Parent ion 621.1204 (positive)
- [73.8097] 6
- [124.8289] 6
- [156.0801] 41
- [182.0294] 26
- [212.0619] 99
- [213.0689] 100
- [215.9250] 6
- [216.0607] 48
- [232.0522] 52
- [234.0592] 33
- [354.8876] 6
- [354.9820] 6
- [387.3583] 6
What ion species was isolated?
[2M+H]+
Molecular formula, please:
C12H14N4O2S2
PRECURSOR_FORMULA:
C24H29N8O4S4+
Functional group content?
aniline nitrogen, sulfonamide, benzene ring
Structure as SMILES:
CNS(=O)(=O)c1ccc2c(c1)CCN2Cc1csnn1
Exam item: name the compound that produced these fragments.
N-methyl-1-[(1,2,3-thiadiazol-4-yl)methyl]-2,3-dihydro-1H-indole-5-sulfonamide
Instrument:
Bruker timsTOF Pro 2
Energy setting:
60 eV
Collision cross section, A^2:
223.4
